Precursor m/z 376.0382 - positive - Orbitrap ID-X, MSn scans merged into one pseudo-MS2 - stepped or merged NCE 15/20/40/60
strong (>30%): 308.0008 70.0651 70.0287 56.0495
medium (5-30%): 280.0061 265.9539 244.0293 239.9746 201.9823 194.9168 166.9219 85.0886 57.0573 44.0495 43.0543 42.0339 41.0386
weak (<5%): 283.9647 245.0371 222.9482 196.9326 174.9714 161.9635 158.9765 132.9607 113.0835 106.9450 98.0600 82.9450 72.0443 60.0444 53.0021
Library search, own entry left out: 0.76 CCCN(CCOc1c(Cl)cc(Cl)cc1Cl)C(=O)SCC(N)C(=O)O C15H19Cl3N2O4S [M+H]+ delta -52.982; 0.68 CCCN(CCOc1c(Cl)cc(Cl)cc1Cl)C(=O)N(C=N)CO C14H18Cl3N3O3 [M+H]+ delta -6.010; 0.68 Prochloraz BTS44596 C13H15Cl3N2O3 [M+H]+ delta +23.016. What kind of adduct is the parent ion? [M+H]+. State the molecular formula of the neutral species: C15H16Cl3N3O2. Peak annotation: 308.0008 C12H13Cl3NO2+, 265.9539 C9H7Cl3NO2+, 239.9746 C8H9Cl3NO+, 85.0886 C5H11N+, 70.0651 C4H8N+, 56.0495 C3H6N+, 43.0543 C3H7+, 41.0386 C3H5+. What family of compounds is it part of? Phenol ethers. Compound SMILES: CCCN(CCOc1c(Cl)cc(Cl)cc1Cl)C(=O)n1ccnc1. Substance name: Prochloraz.
